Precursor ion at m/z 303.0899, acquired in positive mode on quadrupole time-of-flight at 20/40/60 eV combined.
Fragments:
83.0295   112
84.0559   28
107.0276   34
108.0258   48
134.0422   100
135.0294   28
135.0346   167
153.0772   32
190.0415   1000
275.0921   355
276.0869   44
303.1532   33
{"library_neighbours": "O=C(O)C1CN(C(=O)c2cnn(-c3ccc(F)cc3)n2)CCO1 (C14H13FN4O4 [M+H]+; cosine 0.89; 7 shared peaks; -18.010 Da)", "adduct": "[M+H-H2O]+", "neutral_mass": "320.0921", "formula": "C14H13FN4O4", "fragments": "275.0921 C13H12FN4O2+, 190.0415 C9H5FN3O+, 153.0772 C6H9N4O+", "neutral_losses": "CO (carbon monoxide) to 275.0921", "smiles": "O=C(O)C1COCCN1C(=O)c1cnn(-c2ccc(F)cc2)n1"}
